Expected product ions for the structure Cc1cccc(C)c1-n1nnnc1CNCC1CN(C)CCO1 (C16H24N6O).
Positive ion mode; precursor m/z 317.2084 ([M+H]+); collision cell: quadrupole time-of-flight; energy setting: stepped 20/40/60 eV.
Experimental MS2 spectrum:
{72.0446, 3} <C3H6NO+>
{72.0809, 3} <C4H10N+>
{85.0523, 7} <C2H5N4+>
{100.0759, 100} <C5H10NO+>
{143.1184, 11} <C7H15N2O+>
{161.0716, 3}
{189.0666, 11}
{317.2085, 18} <C16H25N6O+>
Ion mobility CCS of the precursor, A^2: 172.3
